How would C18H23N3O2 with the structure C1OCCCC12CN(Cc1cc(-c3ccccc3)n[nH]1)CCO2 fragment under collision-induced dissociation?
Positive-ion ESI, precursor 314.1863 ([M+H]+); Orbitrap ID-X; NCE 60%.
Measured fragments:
56.0492 (3) [C3H6N+] 74.0597 (10) [C3H8NO+] 97.0644 (5) [C6H9O+] 127.0539 (2) 128.0617 (33) 129.0695 (28) 145.0644 (8) 155.0599 (4) [C10H7N2+] 157.0756 (100) [C10H9N2+] 175.0864 (11) [C10H11N2O+]
